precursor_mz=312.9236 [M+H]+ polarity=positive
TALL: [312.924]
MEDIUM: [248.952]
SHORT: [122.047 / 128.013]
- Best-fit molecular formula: C7H6ClIN2O2
- SMILES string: COC(=O)c1cc(N)nc(Cl)c1I
- MS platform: Orbitrap ID-X
- Collision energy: NCE 20
